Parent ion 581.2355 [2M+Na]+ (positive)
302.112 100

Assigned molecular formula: C13H17N3O4
Main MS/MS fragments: 302.112 C13H17N3NaO4+
Instrument: Bruker timsTOF Pro 2
Energy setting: stepped 20/40/60 eV
CCS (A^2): 229.7
